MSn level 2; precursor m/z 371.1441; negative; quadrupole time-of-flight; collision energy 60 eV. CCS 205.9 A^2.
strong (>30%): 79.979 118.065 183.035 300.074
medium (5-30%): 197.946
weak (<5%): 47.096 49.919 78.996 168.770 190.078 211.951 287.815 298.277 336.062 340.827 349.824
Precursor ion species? [M-H]-. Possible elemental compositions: C20H24N2O3S (+1.6 ppm), C14H25N6O2PS (+4.4 ppm), C22H22F2O3 (-6.2 ppm), C8H21F5N8OS (+9.3 ppm); 97 CHNOPSFCl formulas within 10 ppm. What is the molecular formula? C20H24N2O3S. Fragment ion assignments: 183.035 C8H9NO2S-, 118.065 C8H8N-, 79.979 H2NO2S-. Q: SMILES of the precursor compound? Cc1cc(S(N)(=O)=O)cc(C(=O)N2CCCCC2c2ccccc2)c1C. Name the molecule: 3,4-dimethyl-5-(2-phenylpiperidine-1-carbonyl)benzene-1-sulfonamide.
